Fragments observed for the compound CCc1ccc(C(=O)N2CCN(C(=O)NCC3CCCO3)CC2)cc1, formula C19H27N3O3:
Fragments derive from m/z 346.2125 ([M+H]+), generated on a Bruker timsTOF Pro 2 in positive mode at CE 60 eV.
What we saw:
77.039,0.29 [C6H5+]|79.055,0.46 [C6H7+]|103.055,0.38 [C8H7+]|105.070,0.76 [C8H9+]|133.065,1.00 [C9H9O+]
